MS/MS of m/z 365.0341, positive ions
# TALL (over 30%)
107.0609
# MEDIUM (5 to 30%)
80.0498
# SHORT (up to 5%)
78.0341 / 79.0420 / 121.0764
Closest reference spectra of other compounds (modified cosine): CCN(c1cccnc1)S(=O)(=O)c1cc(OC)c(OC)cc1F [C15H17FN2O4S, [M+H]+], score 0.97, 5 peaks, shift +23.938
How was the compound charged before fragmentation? [M+H]+
Theoretical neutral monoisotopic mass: 364.0260
Deduce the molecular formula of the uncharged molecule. C14H12ClF3N2O2S
Identify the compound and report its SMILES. CCN(c1cccnc1)S(=O)(=O)c1ccc(Cl)c(C(F)(F)F)c1
Instrument: Bruker timsTOF Pro 2
Which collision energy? 60 eV
Collision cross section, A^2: 176.6
